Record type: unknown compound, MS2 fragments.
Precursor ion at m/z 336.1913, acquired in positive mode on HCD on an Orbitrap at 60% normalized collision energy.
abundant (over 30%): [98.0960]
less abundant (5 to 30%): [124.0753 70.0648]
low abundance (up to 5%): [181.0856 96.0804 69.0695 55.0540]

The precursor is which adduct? [M+H]+
Formula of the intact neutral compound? C17H25N3O4
Name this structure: 2-(1-piperidinyl)-N'-(3,4,5-trimethoxybenzylidene)acetohydrazide
Connectivity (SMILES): COc1cc(C=NNC(=O)CN2CCCCC2)cc(OC)c1OC
